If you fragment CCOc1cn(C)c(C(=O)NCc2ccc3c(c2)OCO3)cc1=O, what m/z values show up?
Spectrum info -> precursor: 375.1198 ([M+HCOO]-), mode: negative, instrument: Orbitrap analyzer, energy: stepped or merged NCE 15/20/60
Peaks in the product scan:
329.114 999
152.071 253
96.045 135
122.025 130
123.033 107
124.040 82
44.998 66
106.030 65
94.030 48
109.017 37
78.035 27
176.035 26
